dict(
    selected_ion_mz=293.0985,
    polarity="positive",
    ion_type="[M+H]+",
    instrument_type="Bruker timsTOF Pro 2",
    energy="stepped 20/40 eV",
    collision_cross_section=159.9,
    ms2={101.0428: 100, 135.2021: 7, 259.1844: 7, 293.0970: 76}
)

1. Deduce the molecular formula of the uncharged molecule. C11H20N2O3S2
2. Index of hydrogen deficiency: 3
3. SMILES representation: CS(=O)(=O)C1CCN(C(=O)NCC2CCCS2)C1
